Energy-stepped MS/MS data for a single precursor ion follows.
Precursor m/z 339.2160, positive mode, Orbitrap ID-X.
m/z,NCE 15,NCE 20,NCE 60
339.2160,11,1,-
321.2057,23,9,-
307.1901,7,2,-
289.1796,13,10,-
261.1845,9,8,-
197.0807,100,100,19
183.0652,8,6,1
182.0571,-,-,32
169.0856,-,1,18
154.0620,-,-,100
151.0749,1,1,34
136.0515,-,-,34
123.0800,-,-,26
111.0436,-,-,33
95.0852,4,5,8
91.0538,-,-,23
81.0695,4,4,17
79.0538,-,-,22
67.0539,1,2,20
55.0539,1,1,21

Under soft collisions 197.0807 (C10H13O4+) leads; under hard collisions 154.0620 (C8H10O3+) leads.
adduct: [M+H]+
fragments: 321.2057 C19H29O4+, 289.1796 C18H25O3+, 197.0807 C10H13O4+, 182.0571 C9H10O4+, 169.0856 C9H13O3+, 154.0620 C8H10O3+, 151.0749 C9H11O2+, 136.0515 C8H8O2+
formula: C19H30O5
class: Quinone and hydroquinone lipids
smiles: COC1=C(OC)C(=O)C(CCCCCCCCCCO)=C(C)C1=O
name: idebenone
